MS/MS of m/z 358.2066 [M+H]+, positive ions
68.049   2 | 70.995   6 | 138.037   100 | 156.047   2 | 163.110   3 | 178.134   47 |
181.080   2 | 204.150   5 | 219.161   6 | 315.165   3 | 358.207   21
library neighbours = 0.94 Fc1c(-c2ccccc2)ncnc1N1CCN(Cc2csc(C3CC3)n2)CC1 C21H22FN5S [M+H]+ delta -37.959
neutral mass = 357.1987
candidate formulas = C16H28FN5OS (-1.5 ppm), C19H27N5S (+1.7 ppm), C10H28ClN9O3 (-2.9 ppm), C18H32ClN3S (-3.4 ppm); 17 CHNOPSFCl formulas within 5 ppm
formula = C19H27N5S
fragments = 219.161 C12H19N4+, 204.150 C12H18N3+, 178.134 C10H16N3+, 138.037 C7H8NS+
groups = tertiary amine; piperazine; thiazole; pyrimidine
smiles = CC(C)(C)c1cc(N2CCN(Cc3csc(C4CC4)n3)CC2)ncn1
instrument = Orbitrap ID-X
collision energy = NCE 45%
